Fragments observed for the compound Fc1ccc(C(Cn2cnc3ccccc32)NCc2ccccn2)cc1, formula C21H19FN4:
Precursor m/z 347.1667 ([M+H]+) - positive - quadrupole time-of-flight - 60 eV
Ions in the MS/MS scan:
92.0502:26 [C6H6N+]
93.0579:46
109.0458:22 [C7H6F+]
119.0609:11 [C7H7N2+]
122.0410:16 [C7H5FN+]
136.0567:58 [C8H7FN+]
137.0643:100 [C8H8FN+]
Collision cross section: 180.0
